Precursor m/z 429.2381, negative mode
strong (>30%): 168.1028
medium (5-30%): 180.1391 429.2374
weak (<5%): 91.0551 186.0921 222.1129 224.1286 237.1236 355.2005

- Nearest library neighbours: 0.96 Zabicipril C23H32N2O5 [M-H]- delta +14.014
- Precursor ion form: [M-H]-
- Which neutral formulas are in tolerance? C27H39ClS (-1.7 ppm), C22H33F3N2O3 (+2.4 ppm), C24H34N2O5 (-3.2 ppm); 42 CHNOPSFCl formulas within 5 ppm
- Elemental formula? C24H34N2O5
- Lost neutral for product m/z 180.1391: C13H15NO4
- Proper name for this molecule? trandolapril
- Suggested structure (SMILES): CCOC(=O)C(CCc1ccccc1)NC(C)C(=O)N1C(C(=O)O)CC2CCCCC21
- Which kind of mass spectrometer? Orbitrap ID-X
- Energy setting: 30% (normalized)
